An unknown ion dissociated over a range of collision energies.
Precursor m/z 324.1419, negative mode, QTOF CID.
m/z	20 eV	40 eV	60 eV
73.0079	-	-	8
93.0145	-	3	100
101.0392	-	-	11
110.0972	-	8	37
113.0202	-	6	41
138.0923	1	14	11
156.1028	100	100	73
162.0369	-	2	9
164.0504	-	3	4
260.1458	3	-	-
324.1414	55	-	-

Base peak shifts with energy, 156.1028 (C8H14NO2-) first, then 93.0145 (C6H2F-) at the top of the ramp.
{"adduct": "[M-H]-", "fragments": "156.1028 C8H14NO2-, 138.0923 C8H12NO-, 113.0202 C6H3F2-, 110.0972 C7H12N-, 101.0392 C8H5-, 93.0145 C6H2F-", "formula": "C17H21F2NO3", "smiles": "O=C(O)CCC1CCCCN1C(=O)CCc1cc(F)ccc1F", "name": "3-{1-[3-(2,5-difluorophenyl)propanoyl]piperidin-2-yl}propanoic acid"}
